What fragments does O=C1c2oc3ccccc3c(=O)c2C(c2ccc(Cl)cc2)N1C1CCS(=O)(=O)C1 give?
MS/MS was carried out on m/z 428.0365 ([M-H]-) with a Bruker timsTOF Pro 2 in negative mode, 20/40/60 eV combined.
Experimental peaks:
[135.9959:2]
[145.0292:16]
[267.0214:4]
[282.0328:9]
[310.0277:100]
[428.0355:9]
Ion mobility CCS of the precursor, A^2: 200.0
